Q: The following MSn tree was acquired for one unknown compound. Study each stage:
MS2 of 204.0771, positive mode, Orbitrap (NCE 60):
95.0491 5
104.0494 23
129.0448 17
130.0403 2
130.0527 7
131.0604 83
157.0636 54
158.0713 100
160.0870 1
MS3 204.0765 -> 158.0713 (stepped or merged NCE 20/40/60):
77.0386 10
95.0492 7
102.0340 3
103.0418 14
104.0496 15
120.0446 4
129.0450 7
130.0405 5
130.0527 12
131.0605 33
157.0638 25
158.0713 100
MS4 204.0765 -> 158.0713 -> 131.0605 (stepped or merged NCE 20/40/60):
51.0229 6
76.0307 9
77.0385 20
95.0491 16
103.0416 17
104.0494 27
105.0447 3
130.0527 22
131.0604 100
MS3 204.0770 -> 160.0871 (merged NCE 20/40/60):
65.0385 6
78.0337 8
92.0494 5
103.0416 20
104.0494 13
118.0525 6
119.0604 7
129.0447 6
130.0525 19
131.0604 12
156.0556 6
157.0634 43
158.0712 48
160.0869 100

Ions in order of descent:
C10H10N3O2+ -(CH2O2)-> C9H8N3+ -(CHN)-> C8H7N2+
C10H10N3O2+ -(CO2)-> C9H10N3+
What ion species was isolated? [M+H]+. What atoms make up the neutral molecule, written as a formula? C10H9N3O2. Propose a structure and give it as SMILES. c1cccc2c(NCC(=O)O)ncnc12.
